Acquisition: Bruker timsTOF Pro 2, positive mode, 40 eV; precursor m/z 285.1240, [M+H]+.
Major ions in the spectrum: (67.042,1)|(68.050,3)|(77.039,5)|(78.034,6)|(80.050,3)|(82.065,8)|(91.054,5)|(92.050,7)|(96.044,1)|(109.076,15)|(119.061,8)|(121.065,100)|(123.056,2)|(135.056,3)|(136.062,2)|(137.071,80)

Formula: C16H16N2O3
Groups: amide; methoxy; benzene ring; pyridine
Smiles: C1CN(C(=O)Cc2ccc(OC)cc2)c2cccnc2O1
